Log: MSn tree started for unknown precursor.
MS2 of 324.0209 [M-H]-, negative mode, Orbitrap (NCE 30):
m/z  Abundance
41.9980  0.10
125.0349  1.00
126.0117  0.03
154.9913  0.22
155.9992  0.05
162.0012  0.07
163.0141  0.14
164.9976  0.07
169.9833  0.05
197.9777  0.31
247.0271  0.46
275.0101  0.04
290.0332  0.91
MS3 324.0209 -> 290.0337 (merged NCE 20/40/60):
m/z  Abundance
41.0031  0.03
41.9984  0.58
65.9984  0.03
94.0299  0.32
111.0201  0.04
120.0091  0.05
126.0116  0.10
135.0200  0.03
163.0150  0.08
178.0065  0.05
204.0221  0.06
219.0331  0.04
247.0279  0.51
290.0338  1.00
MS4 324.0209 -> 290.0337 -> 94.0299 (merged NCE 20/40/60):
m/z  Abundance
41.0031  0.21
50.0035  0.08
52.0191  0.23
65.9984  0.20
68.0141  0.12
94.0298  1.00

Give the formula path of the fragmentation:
C13H11ClN3O3S- -(H2S)-> C13H9ClN3O3-
Formula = C13H12ClN3O3S
Smiles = c1(Cl)ccc(NC(=O)CSCc2cc(=O)[nH]c(=O)[nH]2)cc1
